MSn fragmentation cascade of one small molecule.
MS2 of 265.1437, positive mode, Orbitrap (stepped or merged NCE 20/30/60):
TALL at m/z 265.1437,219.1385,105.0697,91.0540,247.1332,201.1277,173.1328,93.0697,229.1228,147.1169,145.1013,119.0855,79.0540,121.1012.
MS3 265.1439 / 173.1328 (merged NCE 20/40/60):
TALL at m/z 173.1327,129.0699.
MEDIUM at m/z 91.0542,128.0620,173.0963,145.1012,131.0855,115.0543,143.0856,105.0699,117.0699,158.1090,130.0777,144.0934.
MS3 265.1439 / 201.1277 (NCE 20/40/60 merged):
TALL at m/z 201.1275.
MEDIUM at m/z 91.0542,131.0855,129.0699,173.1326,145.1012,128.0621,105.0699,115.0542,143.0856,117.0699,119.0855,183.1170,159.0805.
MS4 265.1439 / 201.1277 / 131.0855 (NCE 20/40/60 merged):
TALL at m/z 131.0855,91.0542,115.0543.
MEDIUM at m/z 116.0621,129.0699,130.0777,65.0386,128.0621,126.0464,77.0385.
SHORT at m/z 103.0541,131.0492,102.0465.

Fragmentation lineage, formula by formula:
C15H21O4+, minus C2H4O4 gives C13H17+
C15H21O4+, minus CH4O3 gives C14H17O+, minus C4H6O gives C10H11+
- In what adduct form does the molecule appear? [M+H]+
- Which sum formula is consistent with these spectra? C15H20O4
- Chemical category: Terpene lactones
- Classification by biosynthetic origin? Terpenoids / Sesquiterpenoids
- Library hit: (4R)-3-methylidene-4-[(E)-3-methyl-4-(4-methyl-5-oxooxolan-2-yl)but-2-enyl]oxolan-2-one
- Give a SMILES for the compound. O1CC(CC=C(C)CC2CC(C)C(=O)O2)C(=C)C1=O
